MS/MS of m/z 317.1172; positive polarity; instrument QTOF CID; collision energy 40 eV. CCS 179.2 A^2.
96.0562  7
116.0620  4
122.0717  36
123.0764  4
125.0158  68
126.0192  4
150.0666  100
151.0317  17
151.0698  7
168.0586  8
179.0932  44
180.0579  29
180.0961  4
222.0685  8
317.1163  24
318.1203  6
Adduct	[M+H]+
Formula	C16H17ClN4O
Diagnostic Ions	125.0158 = chlorobenzyl
Name	3-(3-chlorophenyl)-1-{5H,6H,7H,8H-[1,2,4]triazolo[4,3-a]pyridine-6-carbonyl}azetidine
Smiles	O=C(C1CCc2nncn2C1)N1CC(c2cccc(Cl)c2)C1
